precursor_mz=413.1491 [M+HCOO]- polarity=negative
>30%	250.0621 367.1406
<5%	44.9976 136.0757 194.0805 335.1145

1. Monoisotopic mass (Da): 368.1503
2. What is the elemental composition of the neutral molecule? C18H25ClN2O4
3. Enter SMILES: C(=O)(NC(CC(C)C)C(=O)NCCCC(=O)OC)c1ccc(Cl)cc1
4. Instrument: Orbitrap ID-X
5. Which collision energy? NCE 15%
